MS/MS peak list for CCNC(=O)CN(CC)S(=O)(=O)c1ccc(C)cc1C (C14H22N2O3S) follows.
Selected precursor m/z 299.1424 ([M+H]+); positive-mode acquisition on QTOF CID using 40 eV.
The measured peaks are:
105.071:100[C8H9+] 79.055:13 103.055:10[C8H7+] 77.039:9[C6H5+] 169.033:3[C8H9O2S+]
